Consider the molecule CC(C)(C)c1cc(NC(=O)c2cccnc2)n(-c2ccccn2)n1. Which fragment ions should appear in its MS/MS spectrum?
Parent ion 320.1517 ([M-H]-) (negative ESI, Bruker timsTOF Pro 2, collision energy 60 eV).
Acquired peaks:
78.0337 15 C5H4N-
94.0288 100
148.0515 4
164.0841 16 C8H10N3O-
225.0800 21 C12H9N4O-
235.1028 4
304.1175 12
CCS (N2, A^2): 185.6
